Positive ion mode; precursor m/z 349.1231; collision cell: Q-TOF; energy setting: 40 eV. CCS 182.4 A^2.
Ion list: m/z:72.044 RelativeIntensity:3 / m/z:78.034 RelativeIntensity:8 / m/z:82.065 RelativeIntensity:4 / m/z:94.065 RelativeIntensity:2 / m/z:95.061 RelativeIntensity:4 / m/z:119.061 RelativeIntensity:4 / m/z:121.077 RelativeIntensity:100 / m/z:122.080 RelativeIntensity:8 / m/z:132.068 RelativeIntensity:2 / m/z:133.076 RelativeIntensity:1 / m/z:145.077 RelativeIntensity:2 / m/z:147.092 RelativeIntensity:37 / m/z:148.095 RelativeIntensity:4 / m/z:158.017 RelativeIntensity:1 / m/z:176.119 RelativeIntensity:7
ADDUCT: [M+H]+
FORMULA: C17H18ClFN4O
SMILES: O=C(CN1CCN(c2ccccn2)CC1)Nc1ccc(F)c(Cl)c1
